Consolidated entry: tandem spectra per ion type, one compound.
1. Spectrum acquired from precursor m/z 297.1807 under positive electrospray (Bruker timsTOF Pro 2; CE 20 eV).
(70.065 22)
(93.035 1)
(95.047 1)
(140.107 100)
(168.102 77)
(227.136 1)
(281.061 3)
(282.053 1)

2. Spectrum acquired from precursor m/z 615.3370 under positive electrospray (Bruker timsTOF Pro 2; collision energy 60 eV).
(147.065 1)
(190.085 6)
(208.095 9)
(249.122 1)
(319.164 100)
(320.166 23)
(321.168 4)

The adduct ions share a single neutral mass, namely 296.1734 from 297.1807 as [M+H]+, 296.1739 from 615.3370 as [2M+Na]+.
- what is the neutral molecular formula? C15H24N2O4
- Key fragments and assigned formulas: from the [M+H]+ precursor, 168.102 C9H14NO2+, 140.107 C8H14NO+, 70.065 C4H8N+
- Annotated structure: CCCC(=O)N1CCCC1C(=O)N1CCCC(C(=O)O)C1
